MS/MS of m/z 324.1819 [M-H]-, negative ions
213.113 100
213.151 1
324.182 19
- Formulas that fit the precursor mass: C15H29F2NO2S (+1.4 ppm), C18H23N5O (-3.3 ppm), C11H28N5O4P (+4.0 ppm); 11 CHNOPSFCl formulas within 5 ppm
- What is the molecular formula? C18H23N5O
- Annotated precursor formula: C18H22N5O-
- What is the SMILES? C1CCCC1NC(=O)N1CCCC1c1nc(-c2ccccc2)n[nH]1
- Instrument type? Orbitrap ID-X
- Collision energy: NCE 20
